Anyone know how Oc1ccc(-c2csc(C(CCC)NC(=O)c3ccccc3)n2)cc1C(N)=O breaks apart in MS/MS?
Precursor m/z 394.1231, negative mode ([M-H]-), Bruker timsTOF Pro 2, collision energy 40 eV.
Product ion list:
219.0239 100
201.9968 77
174.0022 75
176.0177 28
394.1239 24
149.0068 23
201.0127 18
246.0348 17
CCS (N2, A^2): 200.1
